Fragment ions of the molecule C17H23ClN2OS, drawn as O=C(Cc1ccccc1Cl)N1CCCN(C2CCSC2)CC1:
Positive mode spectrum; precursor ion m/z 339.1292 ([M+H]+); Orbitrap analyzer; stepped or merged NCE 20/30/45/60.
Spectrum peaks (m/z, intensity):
44.9792:129 53.0383:27 58.0649:74 58.9947:26 85.0102:53 87.0259:945 101.1069:119 125.0149:209 130.0681:40 142.0681:26 187.1261:76 210.0679:144 253.1102:119 339.1291:999
